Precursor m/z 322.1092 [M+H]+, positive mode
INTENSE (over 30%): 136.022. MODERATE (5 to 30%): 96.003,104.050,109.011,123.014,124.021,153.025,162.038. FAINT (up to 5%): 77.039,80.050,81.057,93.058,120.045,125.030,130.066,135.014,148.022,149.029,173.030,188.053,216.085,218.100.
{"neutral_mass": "321.1010", "candidate_formulas": "C11H19F4NO3S (-0.8 ppm), C14H18F3NO2S (+2.8 ppm), C16H19NO4S (-4.8 ppm), C20H16FNS (+9.9 ppm); 55 CHNOPSFCl formulas within 10 ppm", "formula": "C14H18F3NO2S", "name": "4-ethyl-1-(2-trifluoromethanesulfinylphenyl)piperidin-4-ol", "smiles": "CCC1(O)CCN(c2ccccc2S(=O)C(F)(F)F)CC1", "instrument": "Bruker timsTOF Pro 2", "collision_energy": "60 eV", "ccs": "160.8"}
